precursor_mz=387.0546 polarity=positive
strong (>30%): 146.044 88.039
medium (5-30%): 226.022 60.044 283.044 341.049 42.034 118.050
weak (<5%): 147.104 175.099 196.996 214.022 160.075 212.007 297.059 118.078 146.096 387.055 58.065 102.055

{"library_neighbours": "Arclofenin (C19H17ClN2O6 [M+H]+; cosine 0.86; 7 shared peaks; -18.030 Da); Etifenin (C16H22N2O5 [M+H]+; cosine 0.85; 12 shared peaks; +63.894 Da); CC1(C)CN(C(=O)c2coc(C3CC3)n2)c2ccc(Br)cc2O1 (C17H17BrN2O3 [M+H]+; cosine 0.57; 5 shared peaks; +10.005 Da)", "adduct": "[M+H]+", "formula": "C15H19BrN2O5", "rdbe": "7", "class": "Carboxylic acids and derivatives / Amino acids, peptides, and analogues", "smiles": "Cc1cc(C)c(NC(=O)CN(CC(=O)O)CC(=O)O)c(C)c1Br", "name": "Mebrofenin", "instrument": "Orbitrap ID-X", "collision_energy": "NCE 20/30/60 merged"}
